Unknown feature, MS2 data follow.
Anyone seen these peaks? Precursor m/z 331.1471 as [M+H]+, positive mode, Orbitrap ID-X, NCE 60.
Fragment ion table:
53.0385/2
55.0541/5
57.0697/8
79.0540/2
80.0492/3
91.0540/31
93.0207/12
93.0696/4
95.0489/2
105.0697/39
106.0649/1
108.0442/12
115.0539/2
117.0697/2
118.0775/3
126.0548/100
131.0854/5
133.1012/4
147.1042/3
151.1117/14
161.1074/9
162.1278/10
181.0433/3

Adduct [M+H]+ -> M = 331.1471 - 1.0073 = 330.1398 Da
Even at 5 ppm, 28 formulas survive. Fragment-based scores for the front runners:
C8H20F2N8O2S +0.1 ppm, 69%
C10H18N8O5 -0.6 ppm, 96%
C18H22N2O2S -1.1 ppm, 100%
C15H20F2N2O4 +2.2 ppm, 99%
C15H23FN2O3S -4.6 ppm, 100%
Coverage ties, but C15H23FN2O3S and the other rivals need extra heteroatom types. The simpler C18H22N2O2S is right (-1.1 ppm; RDBE 9).
Going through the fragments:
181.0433 C8H9N2OS+, loss of C10H14O
151.1117 C10H15O+, loss of C8H8N2OS
133.1012 C10H13+, loss of C8H10N2O2S
131.0854 C10H11+, loss of C8H12N2O2S
108.0442 C6H6NO+, loss of C12H17NOS
105.0697 C8H9+, loss of C10H14N2O2S
93.0207 C5H3NO+, loss of C13H20NOS
57.0697 C4H9+, loss of C14H14N2O2S; butyl cation
55.0541 C4H7+, loss of C14H16N2O2S
Fragment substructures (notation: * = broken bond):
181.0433 *C(=S)N(C)c1cccc(OC)n1
151.1117 *Oc1cccc(C(C)(C)C)c1
133.1012 *c1cccc(C(C)(C)C)c1
131.0854 *c1cccc(C(C)(C)C)c1
What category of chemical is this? Benzene and substituted derivatives / Phenylpropanes
The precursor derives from Pyributicarb (C18H22N2O2S), SMILES COc1cccc(N(C)C(=S)Oc2cccc(C(C)(C)C)c2)n1.
